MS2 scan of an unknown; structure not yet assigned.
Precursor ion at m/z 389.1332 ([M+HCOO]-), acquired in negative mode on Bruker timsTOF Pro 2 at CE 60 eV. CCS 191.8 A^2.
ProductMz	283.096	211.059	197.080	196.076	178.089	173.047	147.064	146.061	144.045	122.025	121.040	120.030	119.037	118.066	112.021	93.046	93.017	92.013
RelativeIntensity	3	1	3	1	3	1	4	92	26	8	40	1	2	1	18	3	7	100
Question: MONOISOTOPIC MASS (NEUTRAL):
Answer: 344.1348
Question: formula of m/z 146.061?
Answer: C9H8NO-
Question: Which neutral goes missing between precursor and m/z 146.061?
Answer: C8H12F3NO4
Question: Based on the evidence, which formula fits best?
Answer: C16H19F3N2O3
Question: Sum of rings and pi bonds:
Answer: 7
Question: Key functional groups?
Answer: amide; methoxy; benzene ring; pyrrolidine; trifluoromethyl
Question: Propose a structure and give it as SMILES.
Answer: COc1ccccc1CCC(=O)N1CC(C(N)=O)C(C(F)(F)F)C1
Question: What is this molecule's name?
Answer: (3S,4S)-1-[3-(2-methoxyphenyl)propanoyl]-4-(trifluoromethyl)pyrrolidine-3-carboxamide
